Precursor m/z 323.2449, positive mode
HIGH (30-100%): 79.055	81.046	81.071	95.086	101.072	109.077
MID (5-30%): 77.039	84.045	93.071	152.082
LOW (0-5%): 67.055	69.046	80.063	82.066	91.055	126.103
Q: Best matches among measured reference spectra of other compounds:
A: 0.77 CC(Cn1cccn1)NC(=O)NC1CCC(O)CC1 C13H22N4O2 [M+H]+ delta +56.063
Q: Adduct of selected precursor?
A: [M+H]+
Q: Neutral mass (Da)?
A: 322.2369
Q: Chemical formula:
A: C17H30N4O2
Q: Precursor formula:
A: C17H31N4O2+
Q: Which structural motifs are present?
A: alcohol; urea; pyrazole
Q: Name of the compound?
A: 1-{1-[1-(hydroxymethyl)cyclopentyl]-2-methylpropyl}-3-[1-(1H-pyrazol-1-yl)propan-2-yl]urea
Q: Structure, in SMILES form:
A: CC(Cn1cccn1)NC(=O)NC(C(C)C)C1(CO)CCCC1
Q: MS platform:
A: Bruker timsTOF Pro 2
Q: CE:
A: 60 eV
Q: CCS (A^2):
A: 180.9
